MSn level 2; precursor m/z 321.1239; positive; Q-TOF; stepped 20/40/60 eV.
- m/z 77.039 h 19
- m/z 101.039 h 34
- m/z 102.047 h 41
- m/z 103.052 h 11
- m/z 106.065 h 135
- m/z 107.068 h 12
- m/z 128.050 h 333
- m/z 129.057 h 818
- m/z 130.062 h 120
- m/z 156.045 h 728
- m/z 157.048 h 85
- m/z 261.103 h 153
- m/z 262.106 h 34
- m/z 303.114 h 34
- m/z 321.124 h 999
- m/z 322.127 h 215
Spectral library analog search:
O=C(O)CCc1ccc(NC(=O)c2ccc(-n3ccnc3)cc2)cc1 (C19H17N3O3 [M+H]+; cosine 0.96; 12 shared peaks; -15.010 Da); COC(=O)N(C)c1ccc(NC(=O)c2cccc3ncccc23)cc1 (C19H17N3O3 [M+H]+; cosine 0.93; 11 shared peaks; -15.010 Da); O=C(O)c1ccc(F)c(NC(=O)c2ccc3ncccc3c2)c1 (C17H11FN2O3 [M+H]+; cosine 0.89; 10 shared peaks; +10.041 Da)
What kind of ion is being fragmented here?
[M+H]+
Anyone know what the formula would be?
C19H16N2O3
2D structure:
O=C(O)CCc1ccc(NC(=O)c2ccc3ncccc3c2)cc1
